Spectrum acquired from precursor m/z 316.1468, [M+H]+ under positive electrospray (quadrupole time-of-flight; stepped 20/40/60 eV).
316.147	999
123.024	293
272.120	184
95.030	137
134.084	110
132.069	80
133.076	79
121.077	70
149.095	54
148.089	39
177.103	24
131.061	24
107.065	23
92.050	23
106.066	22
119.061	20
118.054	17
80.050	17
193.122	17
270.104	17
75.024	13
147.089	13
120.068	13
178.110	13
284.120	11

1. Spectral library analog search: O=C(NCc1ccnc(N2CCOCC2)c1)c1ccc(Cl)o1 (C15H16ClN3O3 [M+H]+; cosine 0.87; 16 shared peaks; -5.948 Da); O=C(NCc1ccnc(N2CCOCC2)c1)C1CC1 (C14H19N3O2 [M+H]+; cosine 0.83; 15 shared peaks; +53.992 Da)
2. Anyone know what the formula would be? C17H18FN3O2
3. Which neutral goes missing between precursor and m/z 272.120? C2H4O
4. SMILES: O=C(NCc1ccnc(N2CCOCC2)c1)c1cccc(F)c1
